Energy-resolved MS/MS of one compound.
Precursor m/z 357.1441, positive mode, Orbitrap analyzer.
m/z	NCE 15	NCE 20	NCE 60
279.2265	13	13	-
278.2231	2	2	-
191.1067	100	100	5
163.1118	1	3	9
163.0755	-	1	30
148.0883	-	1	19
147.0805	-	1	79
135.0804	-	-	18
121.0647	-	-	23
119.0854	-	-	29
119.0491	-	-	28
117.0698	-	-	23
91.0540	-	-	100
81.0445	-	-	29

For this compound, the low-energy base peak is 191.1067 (C12H15O2+) and the high-energy base peak is 91.0540 (C7H7+).
Precursor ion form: [M+H]+
State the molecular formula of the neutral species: C19H20N2O5
SMILES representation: CCOc1cc2c(cc1CNC(=O)c1cccc(C(=O)O)n1)OC(C)C2
